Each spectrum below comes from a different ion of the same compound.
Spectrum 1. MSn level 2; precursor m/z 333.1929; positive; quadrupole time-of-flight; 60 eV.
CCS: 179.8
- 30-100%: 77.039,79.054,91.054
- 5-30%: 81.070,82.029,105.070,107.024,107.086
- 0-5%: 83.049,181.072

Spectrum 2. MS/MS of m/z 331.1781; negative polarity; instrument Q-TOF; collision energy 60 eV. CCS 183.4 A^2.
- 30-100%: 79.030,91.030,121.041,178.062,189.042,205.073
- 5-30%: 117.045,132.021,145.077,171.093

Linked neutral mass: 332.1856 from 333.1929 as [M+H]+; 332.1854 from 331.1781 as [M-H]-
- Determine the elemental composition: C17H24N4O3
- Peak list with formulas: from the [M-H]- precursor, 205.073 C9H9N4O2-, 189.042 C8H5N4O2-, 178.062 C8H8N3O2-, 121.041 C6H5N2O-, 91.030 C5H3N2-
- SMILES: CCOC1CC(Nc2c(C#N)c(=O)n(C)c(=O)n2C)C12CCCC2
